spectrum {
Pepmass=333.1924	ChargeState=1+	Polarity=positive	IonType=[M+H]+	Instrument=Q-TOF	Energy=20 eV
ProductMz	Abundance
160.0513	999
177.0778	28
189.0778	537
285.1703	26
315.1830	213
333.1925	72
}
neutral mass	332.1848
precursor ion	C17H25N4O3+
fragments	315.1830 C17H23N4O2+; 189.0778 C9H9N4O+; 160.0513 C8H6N3O+
neutral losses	H2O (water) to 315.1830
formula	C17H24N4O3
rdbe	8
groups	amide; alcohol; pyrazole; pyrimidine
smiles	n1cc(C(=O)NCC(C)(C)C2(O)CCOCC2)c2nc(C)ccn12
